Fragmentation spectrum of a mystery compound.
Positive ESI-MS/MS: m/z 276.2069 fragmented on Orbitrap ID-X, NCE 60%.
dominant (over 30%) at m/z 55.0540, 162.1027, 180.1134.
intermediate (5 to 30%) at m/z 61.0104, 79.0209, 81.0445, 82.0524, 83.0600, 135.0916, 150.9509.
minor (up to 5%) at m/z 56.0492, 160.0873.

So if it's [M+H-H2O]+, the molecule itself is 276.2069 + 17.0033 = 293.2102 Da.
5 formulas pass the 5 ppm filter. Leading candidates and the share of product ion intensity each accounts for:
C16H27N3O2 -0.5 ppm, 89%
C13H28FN3O3 -4.4 ppm, 23%
C9H24FN9O +4.8 ppm, 31%
Second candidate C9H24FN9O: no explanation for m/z 180.1134. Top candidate C16H27N3O2: C9H14N3O+.
The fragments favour C16H27N3O2 (-0.5 ppm; RDBE 5).
Fragment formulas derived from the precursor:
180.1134 C9H14N3O+, loss of C7H12
162.1027 C9H12N3+, loss of C7H14O
135.0916 C8H11N2+, loss of C8H15NO
83.0600 C4H7N2+, loss of C12H19NO
82.0524 C4H6N2+, loss of C12H20NO
81.0445 C4H5N2+, loss of C12H21NO
55.0540 C4H7+, loss of C12H19N3O
Annotated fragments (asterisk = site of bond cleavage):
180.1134 *C(=O)C(CCCN)Cc1cn(*)cn1
83.0600 *Cc1cn(*)cn1
82.0524 *Cc1cn(*)cn1
81.0445 *Cc1cn(*)cn1
Taken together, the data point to (S)-5-Amino-2-((1-(trans-4-methylcyClohexyl)-1H-imidazol-4-yl)methyl)pentanoic acid (C16H27N3O2; C1CC(C)CCC1n1cnc(CC(CCCN)C(=O)O)c1).
Some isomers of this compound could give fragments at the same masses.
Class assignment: Organic acids and derivatives > Carboxylic acids and derivatives > Amino acids, peptides, and analogues
